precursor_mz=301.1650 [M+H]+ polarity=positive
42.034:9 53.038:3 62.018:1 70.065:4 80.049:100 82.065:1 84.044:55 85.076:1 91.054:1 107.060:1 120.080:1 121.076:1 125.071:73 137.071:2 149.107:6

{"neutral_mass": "300.1586", "candidate_formulas": "C11H21ClN8 (-0.2 ppm), C11H20F4N4O (+1.3 ppm), C13H26F2O3S (+2.2 ppm), C16H20N4O2 (-3.0 ppm); 14 CHNOPSFCl formulas within 5 ppm", "formula": "C16H20N4O2", "smiles": "Cc1cc(OC2CCN(C(=O)Cn3cccc3)C2)nc(C)n1", "instrument": "Orbitrap ID-X", "collision_energy": "60% (normalized)"}
